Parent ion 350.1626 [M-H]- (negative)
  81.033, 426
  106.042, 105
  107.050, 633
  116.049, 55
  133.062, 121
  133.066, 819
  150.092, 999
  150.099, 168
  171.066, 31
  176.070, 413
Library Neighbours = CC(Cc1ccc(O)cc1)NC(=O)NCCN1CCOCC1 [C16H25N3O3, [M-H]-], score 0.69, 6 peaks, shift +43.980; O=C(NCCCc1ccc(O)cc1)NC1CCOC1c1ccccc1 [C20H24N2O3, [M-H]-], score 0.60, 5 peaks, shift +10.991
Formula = C19H21N5O2
Fragments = 150.092 C9H12NO-, 133.066 C9H9O-, 107.050 C7H7O-
Smiles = CC(Cc1cccc(O)c1)NC(=O)Nc1ccn(Cc2ccccn2)n1
Name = 1-[1-(3-hydroxyphenyl)propan-2-yl]-3-{1-[(pyridin-2-yl)methyl]-1H-pyrazol-3-yl}urea
Instrument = Bruker timsTOF Pro 2
Collision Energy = 40 eV
Ccs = 183.0
